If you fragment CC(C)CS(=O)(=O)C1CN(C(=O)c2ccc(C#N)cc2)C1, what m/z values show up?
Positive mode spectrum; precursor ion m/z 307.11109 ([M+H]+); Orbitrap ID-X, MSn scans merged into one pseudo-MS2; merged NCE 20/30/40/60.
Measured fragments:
307.11105 43 C15H19N2O3S+
130.02841 100 C8H4NO+
120.04421 33 C7H6NO+
102.03374 44 C7H4N+
76.01805 22
75.02281 67 C6H3+
51.02289 49
